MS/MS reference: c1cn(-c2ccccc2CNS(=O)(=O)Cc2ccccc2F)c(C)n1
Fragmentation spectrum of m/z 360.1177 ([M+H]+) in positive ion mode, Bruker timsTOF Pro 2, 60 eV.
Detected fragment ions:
83.061  0.30; 104.051  0.24; 109.046  0.23; 145.077  0.19; 155.061  0.25; 159.093  0.17; 169.077  0.25; 172.087  1.00
